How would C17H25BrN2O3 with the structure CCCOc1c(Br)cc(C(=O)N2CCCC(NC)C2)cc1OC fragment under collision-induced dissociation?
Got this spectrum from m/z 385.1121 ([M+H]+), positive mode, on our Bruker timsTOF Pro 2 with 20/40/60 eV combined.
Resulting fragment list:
'94.0418' '5'
'172.9598' '6'
'185.9319' '7'
'200.9553' '13'
'228.9499' '100'
'270.9967' '41'
'354.0700' '15'
'385.1127' '48'
